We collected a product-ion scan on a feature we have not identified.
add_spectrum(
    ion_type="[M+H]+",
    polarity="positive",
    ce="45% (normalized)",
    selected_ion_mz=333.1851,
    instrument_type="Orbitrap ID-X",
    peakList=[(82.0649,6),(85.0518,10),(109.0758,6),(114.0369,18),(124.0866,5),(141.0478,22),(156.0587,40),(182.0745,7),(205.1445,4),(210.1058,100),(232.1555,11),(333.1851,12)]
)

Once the [M+H]+ adduct is accounted for, M = 333.1851 - 1.0073 = 332.1778 Da.
17 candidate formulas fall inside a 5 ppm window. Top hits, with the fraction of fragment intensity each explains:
C15H26ClFN4O -0.3 ppm, 39%
C16H24N6S -1.5 ppm, 95%
C10H23F3N6O3 -1.7 ppm, 69%
C11H27F2N4O3P -3.2 ppm, 69%
C13H25FN6OS -4.9 ppm, 95%
Coverage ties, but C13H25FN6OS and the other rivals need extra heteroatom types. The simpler C16H24N6S is right (-1.5 ppm; RDBE 8).
Consistent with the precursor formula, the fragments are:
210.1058 C10H16N3S+, loss of C6H9N3
205.1445 C11H17N4+, loss of C5H8N2S
182.0745 C8H12N3S+, loss of C8H13N3
156.0587 C6H10N3S+, loss of C10H15N3
141.0478 C6H9N2S+, loss of C10H16N4
124.0866 C6H10N3+, loss of C10H15N3S
109.0758 C6H9N2+, loss of C10H16N4S
82.0649 C5H8N+, loss of C11H17N5S
Which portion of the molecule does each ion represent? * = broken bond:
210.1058 *C1CCCN(c2nc(C(C)C)ns2)C1
205.1445 *N1CCCC(N(C)c2ncc(C)cn2)C1
124.0866 *N(C)c1ncc(C)cn1
109.0758 *N1CCCC(N(*)C)C1
Final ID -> Cc1cnc(N(C)C2CCCN(c3nc(C(C)C)ns3)C2)nc1 | C16H24N6S
